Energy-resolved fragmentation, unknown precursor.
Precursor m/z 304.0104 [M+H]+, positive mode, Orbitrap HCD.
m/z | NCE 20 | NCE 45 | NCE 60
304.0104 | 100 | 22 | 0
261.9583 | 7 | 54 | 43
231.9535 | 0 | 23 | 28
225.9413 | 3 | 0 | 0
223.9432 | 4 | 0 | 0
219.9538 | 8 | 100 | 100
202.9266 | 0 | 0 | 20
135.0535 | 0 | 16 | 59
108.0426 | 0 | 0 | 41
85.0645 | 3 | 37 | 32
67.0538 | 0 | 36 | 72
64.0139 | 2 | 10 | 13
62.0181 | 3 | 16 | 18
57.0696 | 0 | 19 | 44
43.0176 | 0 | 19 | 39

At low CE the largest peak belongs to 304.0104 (C10H15BrN3OS+); by high CE, 219.9538 (C5H7BrN3S+) is largest.
fragments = 231.9535 C6H7BrN3S+, 219.9538 C5H7BrN3S+, 202.9266 C5H4BrN2S+, 85.0645 C5H9O+, 67.0538 C5H7+, 57.0696 C4H9+, 43.0176 C2H3O+
formula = C10H14BrN3OS
smiles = CSc1ncc(Br)c(NCC2CCCO2)n1
